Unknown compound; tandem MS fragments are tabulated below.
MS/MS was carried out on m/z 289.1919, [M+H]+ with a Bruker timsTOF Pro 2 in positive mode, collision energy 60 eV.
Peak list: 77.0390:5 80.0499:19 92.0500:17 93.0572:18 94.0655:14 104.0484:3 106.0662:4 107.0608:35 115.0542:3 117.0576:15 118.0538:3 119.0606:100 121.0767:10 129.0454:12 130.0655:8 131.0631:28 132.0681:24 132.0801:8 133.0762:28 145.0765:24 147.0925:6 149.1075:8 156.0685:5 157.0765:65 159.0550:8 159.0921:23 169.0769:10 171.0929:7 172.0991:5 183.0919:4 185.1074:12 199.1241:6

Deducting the [M+H]+ adduct from the precursor gives 289.1919 - 1.0073 = 288.1846 Da.
For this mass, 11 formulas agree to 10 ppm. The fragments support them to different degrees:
C15H29O3P -2.8 ppm, 41%
C17H24N2O2 +2.9 ppm, 92%
C10H21FN8O +8.3 ppm, 46%
C12H22F2N6 -9.6 ppm, 35%
Final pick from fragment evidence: C17H24N2O2, at +2.9 ppm, RDBE 7.
Which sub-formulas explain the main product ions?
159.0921 C10H11N2+, loss of C7H14O2
157.0765 C10H9N2+, loss of C7H16O2
145.0765 C9H9N2+, loss of C8H16O2
133.0762 C8H9N2+, loss of C9H16O2
132.0681 C8H8N2+, loss of C9H17O2
119.0606 C7H7N2+, loss of C10H18O2
107.0608 C6H7N2+, loss of C11H18O2
Structure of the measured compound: N-[2-(2,6-dimethylmorpholin-4-yl)phenyl]cyclobutanecarboxamide, C17H24N2O2, CC1CN(c2ccccc2NC(=O)C2CCC2)CC(C)O1.
